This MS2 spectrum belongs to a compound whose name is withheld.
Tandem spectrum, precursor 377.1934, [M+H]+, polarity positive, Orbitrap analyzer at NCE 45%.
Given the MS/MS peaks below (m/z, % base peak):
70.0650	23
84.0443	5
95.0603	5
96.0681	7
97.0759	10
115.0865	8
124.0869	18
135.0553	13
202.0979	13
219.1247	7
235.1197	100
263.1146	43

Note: [M+H]+ assumed; M = 377.1934 - 1.0073 = 376.1861 Da.
Formula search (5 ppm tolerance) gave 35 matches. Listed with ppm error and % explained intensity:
C17H24N6O4 +0.6 ppm, 100%
C15H26F2N6OS +1.2 ppm, 95%
C10H30ClN8O3P -1.5 ppm, 80%
C14H25FN6O5 -2.5 ppm, 95%
C11H25N10O3P +3.3 ppm, 95%
best_formula=C17H24N6O4 ppm_error=+0.6 rdbe=9
Fragment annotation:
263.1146 C12H15N4O3+, loss of C5H10N2O
235.1197 C11H15N4O2+, loss of C6H10N2O2
135.0553 C7H7N2O+, loss of C10H18N4O3
124.0869 C6H10N3+, loss of C11H15N3O4
70.0650 C4H8N+, loss of C13H17N5O4; pyrrolinium (proline/pyrrolidine immonium)
Annotated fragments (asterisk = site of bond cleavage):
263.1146 *C(=O)C(Cc1cncn1C)NC(=O)C1CCC(=O)N1
235.1197 *C(Cc1cncn1C)NC(=O)C1CCC(=O)N1
135.0553 *C(=O)C(*)Cc1cncn1C
124.0869 *NC(*)Cc1cncn1C
Everything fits Cn1cncc1CC(NC(=O)C1CCC(=O)N1)C(=O)N1CCCC1C(N)=O, a C17H24N6O4 molecule.
